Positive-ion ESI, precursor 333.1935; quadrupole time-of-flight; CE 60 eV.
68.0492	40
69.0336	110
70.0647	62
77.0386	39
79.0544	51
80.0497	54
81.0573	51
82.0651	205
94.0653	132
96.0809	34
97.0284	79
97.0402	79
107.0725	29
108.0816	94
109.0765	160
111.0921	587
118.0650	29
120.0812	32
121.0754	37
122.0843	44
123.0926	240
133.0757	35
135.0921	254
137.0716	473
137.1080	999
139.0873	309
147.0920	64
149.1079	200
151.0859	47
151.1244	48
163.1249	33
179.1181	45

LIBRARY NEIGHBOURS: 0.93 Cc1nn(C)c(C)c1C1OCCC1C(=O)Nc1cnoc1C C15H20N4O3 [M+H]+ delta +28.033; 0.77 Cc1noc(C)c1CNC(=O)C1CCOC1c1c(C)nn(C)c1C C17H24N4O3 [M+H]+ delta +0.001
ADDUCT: [M+H]+
CANDIDATE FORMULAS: C12H27F3N4OS (+1.4 ppm), C15H21FN8 (-3.3 ppm), C17H24N4O3 (+4.2 ppm), C12H22F2N8O (-6.7 ppm), C16H29ClF4 (-9.5 ppm); 26 CHNOPSFCl formulas within 10 ppm
FORMULA: C17H24N4O3
FRAGMENTS: 137.1080 C8H13N2+, 137.0716 C7H9N2O+, 111.0921 C6H11N2+
SMILES: CCc1onc(C)c1NC(=O)C1CCOC1c1c(C)nn(C)c1C
